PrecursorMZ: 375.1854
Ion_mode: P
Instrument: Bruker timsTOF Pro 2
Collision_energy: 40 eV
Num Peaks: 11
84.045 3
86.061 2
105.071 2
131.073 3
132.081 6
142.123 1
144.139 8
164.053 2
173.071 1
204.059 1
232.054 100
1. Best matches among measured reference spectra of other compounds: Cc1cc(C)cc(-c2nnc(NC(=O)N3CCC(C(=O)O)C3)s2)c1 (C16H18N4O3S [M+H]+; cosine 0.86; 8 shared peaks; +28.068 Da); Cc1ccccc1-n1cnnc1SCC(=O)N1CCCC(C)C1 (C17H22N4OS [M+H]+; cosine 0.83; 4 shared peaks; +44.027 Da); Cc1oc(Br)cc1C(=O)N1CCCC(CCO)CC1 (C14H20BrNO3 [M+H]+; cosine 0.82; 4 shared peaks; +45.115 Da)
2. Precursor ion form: [M+H]+
3. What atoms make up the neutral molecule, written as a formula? C19H26N4O2S
4. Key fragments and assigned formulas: 232.054 C11H10N3OS+, 144.139 C8H18NO+
5. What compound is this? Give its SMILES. Cc1cc(C)cc(-c2nnc(NC(=O)N3CCCOC(C(C)C)C3)s2)c1
6. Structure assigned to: N-[5-(3,5-dimethylphenyl)-1,3,4-thiadiazol-2-yl]-2-(propan-2-yl)-1,4-oxazepane-4-carboxamide
